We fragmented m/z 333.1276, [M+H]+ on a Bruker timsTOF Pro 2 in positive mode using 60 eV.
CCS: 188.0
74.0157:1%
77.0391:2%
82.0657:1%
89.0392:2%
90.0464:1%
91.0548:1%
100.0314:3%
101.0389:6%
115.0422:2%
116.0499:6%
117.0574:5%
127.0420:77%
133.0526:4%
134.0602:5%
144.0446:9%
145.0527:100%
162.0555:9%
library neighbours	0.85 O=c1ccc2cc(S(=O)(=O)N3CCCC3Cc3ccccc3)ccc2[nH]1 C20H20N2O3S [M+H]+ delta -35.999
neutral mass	332.1195
formula	C17H20N2O3S
fragments	145.0527 C9H7NO+; 144.0446 C9H6NO+; 117.0574 C8H7N+; 116.0499 C8H6N+
smiles	c1(S(=O)(=O)N2CCC(C3CC3)CC2)ccc2[nH]c(=O)ccc2c1
